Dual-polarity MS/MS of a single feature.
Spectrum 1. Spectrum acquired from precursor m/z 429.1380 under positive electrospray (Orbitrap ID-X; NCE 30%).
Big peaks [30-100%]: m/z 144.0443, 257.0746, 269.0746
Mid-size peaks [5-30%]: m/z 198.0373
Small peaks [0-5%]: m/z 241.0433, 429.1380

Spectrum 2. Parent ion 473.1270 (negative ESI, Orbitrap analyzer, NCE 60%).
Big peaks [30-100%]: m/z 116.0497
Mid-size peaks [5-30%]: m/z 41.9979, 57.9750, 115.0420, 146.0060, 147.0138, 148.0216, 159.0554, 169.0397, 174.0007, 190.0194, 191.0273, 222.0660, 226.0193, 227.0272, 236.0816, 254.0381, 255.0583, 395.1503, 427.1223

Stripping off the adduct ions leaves 428.1307 from 429.1380 as [M+H]+; 428.1288 from 473.1270 as [M+HCOO]-.
formula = C24H20N4O2S
fragments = from the [M+HCOO]- precursor, 427.1223 C24H19N4O2S-, 148.0216 C8H6NS-, 147.0138 C8H5NS-, 116.0497 C8H6N-, 115.0420 C8H5N-
smiles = CCN1C(=O)c2cccnc2Sc2cc(CNC(=O)c3cccc4[nH]ccc34)ccc21
name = N-[(6-ETHYL-5-OXO-5,6-DIHYDROPYRIDO[2,3-B][1,5]BENZOTHIAZEPIN-9-YL)METHYL]-1H-INDOLE-4-CARBOXAMIDE
